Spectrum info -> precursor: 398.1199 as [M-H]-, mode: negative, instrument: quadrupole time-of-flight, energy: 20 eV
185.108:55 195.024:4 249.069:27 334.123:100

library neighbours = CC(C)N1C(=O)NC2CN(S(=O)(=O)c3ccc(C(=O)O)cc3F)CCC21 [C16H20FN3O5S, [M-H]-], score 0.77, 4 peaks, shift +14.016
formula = C17H22FN3O5S
smiles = Cc1cc(C(=O)O)c(F)c(S(=O)(=O)N2CCC3C(C2)NC(=O)N3C(C)C)c1
